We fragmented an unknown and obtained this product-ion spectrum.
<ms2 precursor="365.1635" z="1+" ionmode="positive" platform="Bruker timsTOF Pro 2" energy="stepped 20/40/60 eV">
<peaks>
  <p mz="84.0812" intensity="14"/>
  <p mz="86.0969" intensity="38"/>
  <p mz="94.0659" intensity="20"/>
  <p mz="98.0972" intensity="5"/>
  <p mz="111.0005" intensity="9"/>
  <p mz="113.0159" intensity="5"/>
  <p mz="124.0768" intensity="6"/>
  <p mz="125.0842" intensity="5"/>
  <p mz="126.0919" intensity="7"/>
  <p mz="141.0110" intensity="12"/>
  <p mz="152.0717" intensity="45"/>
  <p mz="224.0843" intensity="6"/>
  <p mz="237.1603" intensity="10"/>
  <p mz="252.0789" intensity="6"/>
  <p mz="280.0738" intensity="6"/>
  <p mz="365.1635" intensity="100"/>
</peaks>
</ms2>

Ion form [M+H]+; neutral M computed as 365.1635 - 1.0073 = 364.1562.
A 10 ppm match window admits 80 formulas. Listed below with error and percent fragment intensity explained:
C19H25ClN2O3 +2.3 ppm, 100%
C18H25N2O4P +2.8 ppm, 100%
C17H21FN4O4 +4.2 ppm, 100%
Candidates C19H25ClN2O3 and C18H25N2O4P explain the spectrum equally; C19H25ClN2O3 is correct (+2.3 ppm, RDBE 8).
Product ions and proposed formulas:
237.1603 C13H21N2O2+, loss of C6H5ClO
152.0717 C8H10NO2+, loss of C11H16ClNO
141.0110 C7H6ClO+, loss of C12H20N2O2
111.0005 C6H4Cl+, loss of C13H22N2O3
94.0659 C6H8N+, loss of C13H18ClNO3
86.0969 C5H12N+, loss of C14H14ClNO3
84.0812 C5H10N+, loss of C14H16ClNO3; tetrahydropyridinium (piperidine type)
Here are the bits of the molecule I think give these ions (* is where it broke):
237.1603 *CC(=O)N1CCC(C(=O)N2CCCCC2)CC1
152.0717 *CC(=O)N1CCC(C(*)=O)CC1
141.0110 *COc1ccc(Cl)cc1
111.0005 *c1ccc(Cl)cc1
Our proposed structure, O=C(COc1ccc(Cl)cc1)N1CCC(C(=O)N2CCCCC2)CC1, matches the formula C19H25ClN2O3.
